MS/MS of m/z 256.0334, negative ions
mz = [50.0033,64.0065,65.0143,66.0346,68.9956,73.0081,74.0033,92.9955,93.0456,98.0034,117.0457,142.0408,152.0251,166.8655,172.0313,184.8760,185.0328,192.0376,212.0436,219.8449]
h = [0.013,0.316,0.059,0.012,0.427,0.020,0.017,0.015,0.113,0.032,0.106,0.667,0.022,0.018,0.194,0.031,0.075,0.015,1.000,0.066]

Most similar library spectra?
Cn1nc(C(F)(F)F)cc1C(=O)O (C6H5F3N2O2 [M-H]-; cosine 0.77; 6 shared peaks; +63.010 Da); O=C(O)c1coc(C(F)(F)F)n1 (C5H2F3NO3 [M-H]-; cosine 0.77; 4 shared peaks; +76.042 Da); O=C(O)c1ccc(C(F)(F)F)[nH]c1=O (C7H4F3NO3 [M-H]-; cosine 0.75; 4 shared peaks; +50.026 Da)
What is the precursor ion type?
[M-H]-
Molecular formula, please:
C10H6F3N3O2
Q: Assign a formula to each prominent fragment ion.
212.0436 C9H5F3N3-, 172.0313 C9H3FN3-, 142.0408 C8H4N3-, 68.9956 CF3-, 65.0143 C3HN2-, 64.0065 C3N2-
Functional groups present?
carboxylic acid; pyridine; pyrazole; trifluoromethyl
Proposed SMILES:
c1(-n2ncc(C(=O)O)c2C(F)(F)F)ccccn1
Which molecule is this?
1-(pyridin-2-yl)-5-(trifluoromethyl)-1H-pyrazole-4-carboxylic acid
Instrument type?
Orbitrap ID-X, MSn scans merged into one pseudo-MS2
Which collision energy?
NCE 15/20/40/60 merged
